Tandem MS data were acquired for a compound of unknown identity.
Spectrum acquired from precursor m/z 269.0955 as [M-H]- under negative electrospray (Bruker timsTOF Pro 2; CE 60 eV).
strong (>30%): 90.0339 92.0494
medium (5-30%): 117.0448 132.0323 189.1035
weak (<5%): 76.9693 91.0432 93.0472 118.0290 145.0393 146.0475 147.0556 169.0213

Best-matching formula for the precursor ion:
C12H17N2O3S-
Identify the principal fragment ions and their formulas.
189.1035 C11H13N2O-; 132.0323 C7H4N2O-; 117.0448 C7H5N2-; 92.0494 C6H6N-; 90.0339 C6H4N-
Fragment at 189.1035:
C11H13N2O-
Single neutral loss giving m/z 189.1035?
CH4O2S
Formula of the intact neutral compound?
C12H18N2O3S
What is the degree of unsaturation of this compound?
5
Functional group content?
amide; aniline nitrogen; sulfonamide; benzene ring
SMILES:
CC(C)CNC(=O)c1ccc(NS(C)(=O)=O)cc1
Substance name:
4-methanesulfonamido-N-(2-methylpropyl)benzamide
